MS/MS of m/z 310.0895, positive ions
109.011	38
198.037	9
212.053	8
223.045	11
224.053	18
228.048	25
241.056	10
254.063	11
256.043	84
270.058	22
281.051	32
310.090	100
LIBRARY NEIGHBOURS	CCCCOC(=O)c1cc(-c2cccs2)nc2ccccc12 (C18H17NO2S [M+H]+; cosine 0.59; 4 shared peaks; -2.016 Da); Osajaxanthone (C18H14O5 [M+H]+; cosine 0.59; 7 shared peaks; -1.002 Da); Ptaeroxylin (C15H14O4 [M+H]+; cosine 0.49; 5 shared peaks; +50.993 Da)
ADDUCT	[M+H]+
FORMULA	C18H15NO2S
SMILES	C#CCOc1ccc(-c2nc3ccccc3s2)cc1OCC
INSTRUMENT	Orbitrap ID-X, MSn scans merged into one pseudo-MS2
COLLISION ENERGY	merged NCE 15/20/30/40/60
